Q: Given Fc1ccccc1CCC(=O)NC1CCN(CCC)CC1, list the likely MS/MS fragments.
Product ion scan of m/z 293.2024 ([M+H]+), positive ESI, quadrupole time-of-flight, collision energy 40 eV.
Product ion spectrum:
70.065 / 2
72.081 / 4
84.081 / 15
98.097 / 10
103.055 / 6
109.045 / 6
123.061 / 21
124.112 / 5
126.128 / 100
234.129 / 2
